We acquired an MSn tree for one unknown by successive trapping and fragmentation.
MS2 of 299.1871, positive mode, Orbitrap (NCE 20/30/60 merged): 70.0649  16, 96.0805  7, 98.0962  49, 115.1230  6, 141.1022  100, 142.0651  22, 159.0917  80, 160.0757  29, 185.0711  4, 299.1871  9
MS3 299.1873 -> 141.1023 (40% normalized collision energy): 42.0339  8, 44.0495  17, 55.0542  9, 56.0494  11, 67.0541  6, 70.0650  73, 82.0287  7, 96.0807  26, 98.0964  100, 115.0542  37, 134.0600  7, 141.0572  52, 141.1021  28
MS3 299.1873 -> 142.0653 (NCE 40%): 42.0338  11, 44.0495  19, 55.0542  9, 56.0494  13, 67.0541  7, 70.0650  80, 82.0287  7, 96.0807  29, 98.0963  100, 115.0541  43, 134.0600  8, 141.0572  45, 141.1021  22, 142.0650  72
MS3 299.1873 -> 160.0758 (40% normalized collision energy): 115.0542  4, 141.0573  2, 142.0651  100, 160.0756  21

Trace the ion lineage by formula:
C17H23N4O+ -(C10H10N2)-> C7H13N2O+
C17H23N4O+ -(C7H15N3O)-> C10H8N+
adduct	[M+H]+
formula	C17H22N4O
smiles	CN1CCCC1CNC(=O)NCc1cccc2cccnc12
